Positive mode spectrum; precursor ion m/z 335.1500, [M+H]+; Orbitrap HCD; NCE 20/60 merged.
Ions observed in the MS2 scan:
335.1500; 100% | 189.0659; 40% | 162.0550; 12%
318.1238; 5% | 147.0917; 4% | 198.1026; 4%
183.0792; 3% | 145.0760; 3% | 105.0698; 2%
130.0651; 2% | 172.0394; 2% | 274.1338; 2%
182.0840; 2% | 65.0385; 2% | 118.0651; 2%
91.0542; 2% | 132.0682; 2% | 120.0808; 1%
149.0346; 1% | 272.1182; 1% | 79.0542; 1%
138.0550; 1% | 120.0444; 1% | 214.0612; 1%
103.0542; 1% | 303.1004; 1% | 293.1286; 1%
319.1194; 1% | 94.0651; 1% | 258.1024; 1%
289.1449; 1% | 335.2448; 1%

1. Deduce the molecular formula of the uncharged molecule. C19H18N4O2
2. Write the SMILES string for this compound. Cc1cc(C)cc(Nc2nccc(Nc3ccc(C(=O)O)cc3)n2)c1
